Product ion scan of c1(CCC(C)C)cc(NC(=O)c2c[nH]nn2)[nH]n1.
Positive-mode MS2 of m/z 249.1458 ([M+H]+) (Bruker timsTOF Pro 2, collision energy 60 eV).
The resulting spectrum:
mass/charge;Relative intensity
149.083;31
122.072;38
120.056;58
107.049;82
106.041;100
96.020;51
80.050;23
80.038;30
Collision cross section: 164.4
